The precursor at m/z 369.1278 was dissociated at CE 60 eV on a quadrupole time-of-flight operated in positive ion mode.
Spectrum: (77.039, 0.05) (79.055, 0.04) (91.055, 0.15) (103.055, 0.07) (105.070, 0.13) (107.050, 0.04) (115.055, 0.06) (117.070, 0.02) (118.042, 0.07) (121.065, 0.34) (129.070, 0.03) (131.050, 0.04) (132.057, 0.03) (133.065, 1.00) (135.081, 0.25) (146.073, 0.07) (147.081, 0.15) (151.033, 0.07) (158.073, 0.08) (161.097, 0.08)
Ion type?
[M+H]+
Mass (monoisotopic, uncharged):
368.1195
Report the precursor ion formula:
C20H21N2O3S+
Exercise: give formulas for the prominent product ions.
161.097 C11H13O+, 158.073 C11H10O+, 147.081 C10H11O+, 135.081 C9H11O+, 133.065 C9H9O+, 121.065 C8H9O+, 105.070 C8H9+, 91.055 C7H7+
Which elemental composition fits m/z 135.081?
C9H11O+
Name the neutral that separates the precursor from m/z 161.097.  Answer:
C9H8N2O2S
Chemical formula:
C20H20N2O3S
Total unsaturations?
12
Does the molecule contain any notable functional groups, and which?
amide; methoxy; benzene ring; thiazole
Inferred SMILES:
O(C)c1ccc(C2(C(=O)Nc3nc4ccccc4s3)CCOCC2)cc1
